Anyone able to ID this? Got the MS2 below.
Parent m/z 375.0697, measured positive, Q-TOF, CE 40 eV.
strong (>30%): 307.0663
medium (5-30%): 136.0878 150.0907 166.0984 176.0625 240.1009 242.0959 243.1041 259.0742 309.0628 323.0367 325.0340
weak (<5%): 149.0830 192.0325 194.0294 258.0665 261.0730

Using [M+H]+, the arithmetic 375.0697 - 1.0073 gives 374.0624 Da for M.
Exam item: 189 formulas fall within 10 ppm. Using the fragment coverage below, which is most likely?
C9H13F3N6O5S +1.1 ppm, 100%
C13H13F6N2O2P +1.4 ppm, 100%
C14H16ClFN4O3S +2.3 ppm, 99%
The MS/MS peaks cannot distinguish C14H16ClFN4O3S from C9H13F3N6O5S. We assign C14H16ClFN4O3S (+2.3 ppm error, RDBE 8).
Going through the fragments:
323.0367 C13H12ClN4O2S+, loss of CH5FO
307.0663 C13H12FN4O2S+, loss of CH5ClO
Structural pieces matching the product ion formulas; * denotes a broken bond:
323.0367 *Cc1nc2n(n1)CCCC2NS(=O)(=O)c1c(*)cccc1Cl
307.0663 *Cc1nc2n(n1)CCCC2NS(=O)(=O)c1c(*)cccc1F
Identity: 2-chloro-6-fluoro-N-[2-(methoxymethyl)-5H,6H,7H,8H-[1,2,4]triazolo[1,5-a]pyridin-8-yl]benzene-1-sulfonamide, C14H16ClFN4O3S, structure COCc1nc2n(n1)CCCC2NS(=O)(=O)c1c(F)cccc1Cl.
